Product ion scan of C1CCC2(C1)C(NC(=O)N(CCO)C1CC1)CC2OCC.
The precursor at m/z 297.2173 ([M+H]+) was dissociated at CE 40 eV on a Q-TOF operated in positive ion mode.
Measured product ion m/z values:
102.092,100 | 84.081,51 | 79.054,35 | 107.086,10 | 81.070,8 | 91.054,6 | 77.039,5 | 124.112,5 | 82.065,3 | 67.054,3
